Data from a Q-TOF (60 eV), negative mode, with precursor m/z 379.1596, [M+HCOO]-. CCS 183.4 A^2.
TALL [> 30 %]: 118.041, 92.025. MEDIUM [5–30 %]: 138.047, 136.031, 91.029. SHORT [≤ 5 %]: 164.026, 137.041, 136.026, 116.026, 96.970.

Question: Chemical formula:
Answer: C14H21F3N4O2
Question: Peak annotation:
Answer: 138.047 C6H5FN3-, 118.041 C6H4N3-, 92.025 C4H2N3-
Question: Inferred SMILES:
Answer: CCC1CN(C(=O)NCc2nccn2CC(F)(F)F)CC(C)O1
